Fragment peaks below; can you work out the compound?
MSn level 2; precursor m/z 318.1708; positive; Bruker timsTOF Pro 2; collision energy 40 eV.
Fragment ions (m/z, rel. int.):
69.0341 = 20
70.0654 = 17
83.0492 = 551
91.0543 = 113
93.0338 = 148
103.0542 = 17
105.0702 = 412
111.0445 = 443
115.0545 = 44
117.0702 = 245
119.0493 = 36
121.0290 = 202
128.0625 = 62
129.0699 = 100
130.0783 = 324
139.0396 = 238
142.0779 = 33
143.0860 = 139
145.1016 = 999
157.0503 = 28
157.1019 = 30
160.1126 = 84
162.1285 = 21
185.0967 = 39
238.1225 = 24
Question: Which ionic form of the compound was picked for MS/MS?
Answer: [M+H]+
Question: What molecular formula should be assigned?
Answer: C18H23NO4
Question: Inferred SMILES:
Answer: Cc1ccccc1C1CCCN1C(=O)C1=CC(O)C(O)C(O)C1
